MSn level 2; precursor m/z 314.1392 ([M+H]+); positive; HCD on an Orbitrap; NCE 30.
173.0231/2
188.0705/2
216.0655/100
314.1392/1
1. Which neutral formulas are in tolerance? C12H25Cl2N3O2 (-1.5 ppm), C18H19NO4 (+1.6 ppm), C10H23N3O6S (+3.7 ppm); 17 CHNOPSFCl formulas within 5 ppm
2. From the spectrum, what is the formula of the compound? C18H19NO4
3. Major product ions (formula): 216.0655 C12H10NO3+
4. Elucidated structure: O=C(c1cc(=O)c2ccccc2o1)N1CCOC12CCCCC2
